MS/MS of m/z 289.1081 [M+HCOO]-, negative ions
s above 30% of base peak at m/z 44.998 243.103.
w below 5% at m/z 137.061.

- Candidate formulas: C15H16O3 (-0.2 ppm), C6H18FN4O3P (-0.6 ppm), C12H17FO4 (-4.9 ppm); 9 CHNOPSFCl formulas within 5 ppm
- Which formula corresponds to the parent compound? C15H16O3
- For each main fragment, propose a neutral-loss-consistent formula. 243.103 C15H15O3-
- Neutral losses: CH2O2 (formic acid from the adduct) to 243.103
- Molecule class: Stilbenes
- What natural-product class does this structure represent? Shikimates and Phenylpropanoids > Stilbenoids
- Identify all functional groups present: phenol; methoxy; benzene ring
- Structure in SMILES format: COc1cc(O)cc(CCc2ccccc2O)c1
- Any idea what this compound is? Batatasin IV
- Found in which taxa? Dioscorea alata, Dioscorea rotundata and 3 more
- Instrument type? Orbitrap ID-X
- Which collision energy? NCE 20
